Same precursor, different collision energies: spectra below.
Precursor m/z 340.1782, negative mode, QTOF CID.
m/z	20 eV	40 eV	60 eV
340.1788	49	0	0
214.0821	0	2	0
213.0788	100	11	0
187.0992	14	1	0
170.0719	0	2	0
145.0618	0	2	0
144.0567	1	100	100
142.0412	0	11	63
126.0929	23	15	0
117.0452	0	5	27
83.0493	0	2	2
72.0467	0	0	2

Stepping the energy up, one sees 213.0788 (C11H9N4O-) lose its lead to 144.0567 (C8H6N3-).
{"adduct": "[M-H]-", "fragments": "213.0788 C11H9N4O-; 187.0992 C10H11N4-; 144.0567 C8H6N3-; 142.0412 C8H4N3-; 126.0929 C7H12NO-; 117.0452 C7H5N2-", "formula": "C18H23N5O2", "name": "N-[1-(1H-1,3-benzodiazol-2-yl)azetidin-3-yl]-1-methyl-2-oxoazepane-3-carboxamide", "smiles": "CN1CCCCC(C(=O)NC2CN(c3nc4ccccc4[nH]3)C2)C1=O"}
